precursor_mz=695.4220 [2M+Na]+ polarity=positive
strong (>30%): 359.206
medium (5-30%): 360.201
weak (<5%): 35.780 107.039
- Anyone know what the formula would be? C17H28N4O3
- Detected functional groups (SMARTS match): amide; methoxy; tertiary amine; pyrrolidine; pyrazole
- Structure, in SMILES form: C1(OC)CC(COC)N(CC(=O)Nc2ccnn2C2CCCC2)C1
- Library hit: N-(1-cyclopentyl-1H-pyrazol-5-yl)-2-[(2S,4R)-4-methoxy-2-(methoxymethyl)pyrrolidin-1-yl]acetamide
- Which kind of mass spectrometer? Bruker timsTOF Pro 2
- CE: 20 eV
- CCS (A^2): 257.9
